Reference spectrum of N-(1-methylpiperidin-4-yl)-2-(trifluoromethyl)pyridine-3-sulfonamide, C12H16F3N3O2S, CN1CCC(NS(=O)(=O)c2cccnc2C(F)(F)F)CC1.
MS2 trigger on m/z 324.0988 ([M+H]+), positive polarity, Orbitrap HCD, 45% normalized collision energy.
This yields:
98.0962	999
70.0649	373
55.0541	227
44.0494	79
96.0806	49
324.0993	47
85.0758	45
58.0650	39
